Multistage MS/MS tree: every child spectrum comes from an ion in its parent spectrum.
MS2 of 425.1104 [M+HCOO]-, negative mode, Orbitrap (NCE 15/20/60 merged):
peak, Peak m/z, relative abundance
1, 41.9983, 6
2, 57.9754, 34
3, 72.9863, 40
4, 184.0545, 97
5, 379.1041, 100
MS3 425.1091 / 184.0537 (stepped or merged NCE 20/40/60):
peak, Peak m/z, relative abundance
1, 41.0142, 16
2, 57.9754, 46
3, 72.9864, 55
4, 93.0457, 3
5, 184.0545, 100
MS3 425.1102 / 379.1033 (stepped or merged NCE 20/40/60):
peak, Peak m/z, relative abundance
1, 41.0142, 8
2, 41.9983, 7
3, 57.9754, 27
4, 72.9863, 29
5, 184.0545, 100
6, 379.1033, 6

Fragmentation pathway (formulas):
C18H19F2N4O4S-, minus CH2O2 gives C17H17F2N4O2S-
FORMULA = C17H18F2N4O2S
SMILES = C(=O)(Nc1nnc(C2CCOCC2)s1)NC1CC1c1c(F)cccc1F
